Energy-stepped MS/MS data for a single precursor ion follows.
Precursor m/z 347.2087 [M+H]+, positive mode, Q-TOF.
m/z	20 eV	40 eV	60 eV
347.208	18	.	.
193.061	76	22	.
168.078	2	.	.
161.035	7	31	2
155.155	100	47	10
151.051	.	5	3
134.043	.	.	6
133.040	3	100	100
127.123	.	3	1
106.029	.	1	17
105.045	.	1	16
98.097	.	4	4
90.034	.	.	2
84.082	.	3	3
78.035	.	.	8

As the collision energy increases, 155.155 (C9H19N2+) gives way to 133.040 (C7H5N2O+) as the dominant ion.
What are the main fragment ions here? 193.061 C9H9N2O3+; 161.035 C8H5N2O2+; 155.155 C9H19N2+; 133.040 C7H5N2O+; 106.029 C6H4NO+; 105.045 C6H5N2+. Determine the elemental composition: C18H26N4O3. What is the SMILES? CCN1CCC2CCC(C1)N2C(=O)Nc1cccc(CC(=O)OC)n1.
